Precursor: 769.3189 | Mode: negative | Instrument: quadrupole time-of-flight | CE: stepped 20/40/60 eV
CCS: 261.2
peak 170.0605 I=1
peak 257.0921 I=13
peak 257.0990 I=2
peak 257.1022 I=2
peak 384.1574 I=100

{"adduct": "[2M-H]-", "formula": "C20H23N3O5", "smiles": "n1cccc(Oc2ccc(C(=O)N3CCOC(CN(C)CC(=O)O)C3)cc2)c1"}
